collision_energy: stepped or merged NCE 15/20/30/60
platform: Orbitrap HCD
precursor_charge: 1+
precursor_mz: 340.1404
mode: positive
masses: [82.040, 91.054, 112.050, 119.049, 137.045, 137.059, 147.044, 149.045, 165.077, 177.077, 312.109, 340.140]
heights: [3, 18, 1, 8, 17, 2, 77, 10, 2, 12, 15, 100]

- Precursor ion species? [M+H]+
- Write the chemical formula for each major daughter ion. 147.044 C9H7O2+, 137.045 C5H5N4O+, 91.054 C7H7+
- Give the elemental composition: C17H17N5O3
- Which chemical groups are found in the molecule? amide, ketone, benzene ring
- SMILES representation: CCOc1nccn2c(CNC(=O)c3ccc(C(C)=O)cc3)nnc12
